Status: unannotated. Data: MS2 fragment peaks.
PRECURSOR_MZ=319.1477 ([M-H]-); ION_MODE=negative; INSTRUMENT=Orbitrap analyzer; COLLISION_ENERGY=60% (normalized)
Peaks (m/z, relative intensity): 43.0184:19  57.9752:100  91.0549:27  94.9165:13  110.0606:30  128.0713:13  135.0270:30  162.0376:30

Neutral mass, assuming [M-H]-: 319.1477 + 1.0073 = 320.1550 Da.
How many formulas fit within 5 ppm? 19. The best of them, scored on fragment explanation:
C10H21FN8OS +2.1 ppm, 90%
C17H24N2O2S -2.7 ppm, 95%
C10H24N8S2 -4.9 ppm, 60%
C15H23F3N2S +4.9 ppm, 72%
Alternative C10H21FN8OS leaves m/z 128.0713 unexplained; C17H24N2O2S annotates it as C6H10NO2-.
Preferred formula C17H24N2O2S -- -2.7 ppm, RDBE 7, strongest fragment support.
Reading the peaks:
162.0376 C9H8NS-, loss of C8H15NO2
128.0713 C6H10NO2-, loss of C11H13NS
110.0606 C6H8NO-, loss of C11H15NOS
91.0549 C7H7-, loss of C10H16N2O2S
57.9752 CNS-, loss of C16H23NO2
43.0184 C2H3O-, loss of C15H20N2OS
Fragment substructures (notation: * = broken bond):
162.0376 *C(=S)NCCc1ccccc1
128.0713 *OC(=O)C1CCN(*)CC1
110.0606 *C(=O)C1CCN(*)CC1
91.0549 *Cc1ccccc1
Assigned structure CCOC(=O)C1CCN(C(=S)NCCc2ccccc2)CC1; molecular formula C17H24N2O2S.
